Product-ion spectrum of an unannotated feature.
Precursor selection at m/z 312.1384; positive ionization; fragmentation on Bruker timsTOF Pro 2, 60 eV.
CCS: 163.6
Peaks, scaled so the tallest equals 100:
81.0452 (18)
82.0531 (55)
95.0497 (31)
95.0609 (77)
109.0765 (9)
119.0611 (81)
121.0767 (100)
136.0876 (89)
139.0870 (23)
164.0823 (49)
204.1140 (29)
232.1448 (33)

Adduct [M+H]+ -> M = 312.1384 - 1.0073 = 311.1311 Da
Taking C14H21N3O3S from the 33 candidates at 10 ppm (+2.4 ppm error, RDBE 6).
Can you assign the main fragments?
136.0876 C7H10N3+, loss of C7H12O3S
121.0767 C7H9N2+, loss of C7H13NO3S
119.0611 C7H7N2+, loss of C7H15NO3S
95.0609 C5H7N2+, loss of C9H15NO3S
82.0531 C4H6N2+, loss of C10H16NO3S
Answer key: N-{5H,6H,7H,8H-imidazo[1,2-a]pyridin-6-yl}-1-methanesulfonylcyclopentane-1-carboxamide (C14H21N3O3S); SMILES CS(=O)(=O)C1(C(=O)NC2CCc3nccn3C2)CCCC1
